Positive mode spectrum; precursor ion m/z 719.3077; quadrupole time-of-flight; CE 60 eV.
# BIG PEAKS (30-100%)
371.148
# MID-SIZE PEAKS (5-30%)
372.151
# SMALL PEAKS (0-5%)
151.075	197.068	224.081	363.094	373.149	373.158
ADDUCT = [2M+Na]+
FORMULA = C20H20N4O2
SMILES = O=C(c1nn(-c2ccccc2)cc1OC)N(Cc1ccccn1)C1CC1
NAME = N-cyclopropyl-4-methoxy-1-phenyl-N-[(pyridin-2-yl)methyl]-1H-pyrazole-3-carboxamide
